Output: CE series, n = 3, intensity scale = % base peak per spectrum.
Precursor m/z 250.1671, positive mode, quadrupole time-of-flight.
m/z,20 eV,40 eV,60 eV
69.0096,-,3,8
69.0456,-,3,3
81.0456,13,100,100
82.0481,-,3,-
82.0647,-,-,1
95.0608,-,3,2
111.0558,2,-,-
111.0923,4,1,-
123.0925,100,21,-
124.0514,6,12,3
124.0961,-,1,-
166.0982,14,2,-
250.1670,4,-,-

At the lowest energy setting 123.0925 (C7H11N2+) is the base peak; at the highest, 81.0456 (C4H5N2+) is.
adduct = [M+H]+
fragments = 124.0514 C5H6N3O+, 123.0925 C7H11N2+, 81.0456 C4H5N2+
formula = C12H19N5O
smiles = CCCn1cc(CNc2nc(C(C)C)no2)cn1
